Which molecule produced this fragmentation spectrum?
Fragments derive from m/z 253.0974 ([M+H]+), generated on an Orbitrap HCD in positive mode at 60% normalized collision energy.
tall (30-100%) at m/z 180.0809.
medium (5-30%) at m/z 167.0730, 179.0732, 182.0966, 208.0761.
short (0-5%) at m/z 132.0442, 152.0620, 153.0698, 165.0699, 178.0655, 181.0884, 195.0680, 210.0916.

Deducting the [M+H]+ adduct from the precursor gives 253.0974 - 1.0073 = 252.0901 Da.
At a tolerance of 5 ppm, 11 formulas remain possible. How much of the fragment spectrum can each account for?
C7H14ClFN6O -0.2 ppm, 10%
C6H14FN6O2P +0.5 ppm, 100%
C15H12N2O2 +1.0 ppm, 100%
C7H13F5N2O2 +1.6 ppm, 8%
C7H16N4O4S +3.6 ppm, 13%
Tie-break: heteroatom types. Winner C15H12N2O2 (+1.0 ppm, RDBE 11); runner-up C6H14FN6O2P needs more element kinds.
Peak-by-peak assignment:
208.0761 C14H10NO+, loss of formamide (or NH3 + CO) (CH3NO)
182.0966 C13H12N+, loss of C2HNO2
180.0809 C13H10N+, loss of C2H3NO2
179.0732 C13H9N+, loss of C2H4NO2
167.0730 C12H9N+, loss of C3H4NO2
165.0699 C13H9+, loss of C2H4N2O2
Identified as Oxcarbazepine (C15H12N2O2); SMILES: NC(=O)N1c2ccccc2CC(=O)c2ccccc21
Class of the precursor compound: Organoheterocyclic compounds > Benzazepines > Dibenzazepines
